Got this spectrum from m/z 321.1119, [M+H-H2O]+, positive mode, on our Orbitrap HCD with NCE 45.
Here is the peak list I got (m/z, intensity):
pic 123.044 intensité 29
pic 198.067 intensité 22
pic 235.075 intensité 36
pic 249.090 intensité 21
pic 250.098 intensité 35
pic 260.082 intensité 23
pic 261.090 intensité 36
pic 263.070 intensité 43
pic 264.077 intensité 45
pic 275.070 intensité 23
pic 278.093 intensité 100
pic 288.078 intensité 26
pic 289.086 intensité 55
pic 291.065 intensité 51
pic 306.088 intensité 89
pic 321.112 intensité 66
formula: C20H18O5
groups: alcohol, methoxy, benzene ring, furan
smiles: COc1ccc2oc(C(O)c3c(C)oc4ccc(OC)cc34)cc2c1
name: (5-methoxy-1-benzofuran-2-yl)(5-methoxy-2-methyl-1-benzofuran-3-yl)methanol
